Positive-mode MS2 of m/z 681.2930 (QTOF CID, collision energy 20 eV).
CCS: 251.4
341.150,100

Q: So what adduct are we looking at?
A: [2M+H]+
Q: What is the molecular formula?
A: C19H20N2O4
Q: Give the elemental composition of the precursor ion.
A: C38H41N4O8+
